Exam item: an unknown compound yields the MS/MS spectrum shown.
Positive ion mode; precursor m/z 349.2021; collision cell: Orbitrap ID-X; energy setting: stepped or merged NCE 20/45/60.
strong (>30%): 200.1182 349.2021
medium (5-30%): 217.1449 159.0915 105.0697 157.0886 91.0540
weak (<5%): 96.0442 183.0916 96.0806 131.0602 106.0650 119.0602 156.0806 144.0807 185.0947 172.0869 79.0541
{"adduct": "[M+H]+", "formula": "C21H24N4O", "smiles": "c1ccccc1CCC(=O)NCCc1c(C)nn(-c2ccccn2)c1C"}
